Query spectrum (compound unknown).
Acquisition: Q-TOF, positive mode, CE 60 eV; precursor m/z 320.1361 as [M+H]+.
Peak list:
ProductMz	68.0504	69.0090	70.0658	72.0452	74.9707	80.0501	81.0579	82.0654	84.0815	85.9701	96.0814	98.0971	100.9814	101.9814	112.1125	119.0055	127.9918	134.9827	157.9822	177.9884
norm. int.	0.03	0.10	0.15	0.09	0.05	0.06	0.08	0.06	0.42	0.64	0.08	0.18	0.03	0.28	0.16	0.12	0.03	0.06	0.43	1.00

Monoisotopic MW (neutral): 319.1278
Parent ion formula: C12H20F2N5OS+
Which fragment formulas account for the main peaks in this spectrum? 177.9884 C4H2F2N3OS+, 157.9822 C4HFN3OS+, 84.0815 C5H10N+
Suggest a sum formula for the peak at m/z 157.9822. C4HFN3OS+
Neutral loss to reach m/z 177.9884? C8H18N2
Chemical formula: C12H19F2N5OS
Total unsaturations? 5
Q: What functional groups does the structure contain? tertiary amine; urea
Structure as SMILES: C1CCC1(CN(C)C(=O)Nc1nnc(C(F)F)s1)N(C)C
